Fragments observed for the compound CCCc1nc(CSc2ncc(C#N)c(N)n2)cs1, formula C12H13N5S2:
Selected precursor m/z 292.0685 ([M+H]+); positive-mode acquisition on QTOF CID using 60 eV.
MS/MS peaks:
140.0537 145; 125.0297 294; 112.0219 51; 70.9958 1000; 70.0656 20
